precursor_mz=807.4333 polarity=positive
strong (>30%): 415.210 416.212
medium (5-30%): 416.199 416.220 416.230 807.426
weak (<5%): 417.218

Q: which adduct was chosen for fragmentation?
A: [2M+Na]+
Q: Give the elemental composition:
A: C23H28N4O2
Q: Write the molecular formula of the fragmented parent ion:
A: C46H56N8NaO4+
Q: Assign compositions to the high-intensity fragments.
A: 415.210 C23H28N4NaO2+
Q: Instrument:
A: Bruker timsTOF Pro 2
Q: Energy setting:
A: 20 eV
Q: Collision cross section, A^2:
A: 285.6
